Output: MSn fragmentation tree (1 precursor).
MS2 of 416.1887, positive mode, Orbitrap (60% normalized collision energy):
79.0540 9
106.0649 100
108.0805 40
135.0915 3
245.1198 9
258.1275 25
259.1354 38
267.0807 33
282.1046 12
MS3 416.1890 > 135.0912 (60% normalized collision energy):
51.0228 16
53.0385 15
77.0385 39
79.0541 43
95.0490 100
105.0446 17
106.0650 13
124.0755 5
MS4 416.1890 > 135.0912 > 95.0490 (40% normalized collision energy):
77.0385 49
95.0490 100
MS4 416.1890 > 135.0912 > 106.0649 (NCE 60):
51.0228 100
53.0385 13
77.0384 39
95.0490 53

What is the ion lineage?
C26H27ClN3+ -(C18H16ClN)-> C8H11N2+ -(CH3N)-> C7H8N+
{"adduct": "[M+H]+", "formula": "C26H26ClN3", "smiles": "Cc1cncc(CN2CCC(=C3c4ccc(Cl)cc4CCc4cccnc43)CC2)c1", "name": "Rupatadine"}
